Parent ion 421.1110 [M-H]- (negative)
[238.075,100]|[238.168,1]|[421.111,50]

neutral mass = 422.1179
formula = C19H23ClN4O3S
fragments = 238.075 C11H13ClN3O-
rdbe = 10
smiles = CS(=O)(=O)Nc1ccc(CNc2ncc(C(=O)N3CCCCC3)cc2Cl)cc1
instrument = Bruker timsTOF Pro 2
collision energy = 20 eV
ccs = 203.3
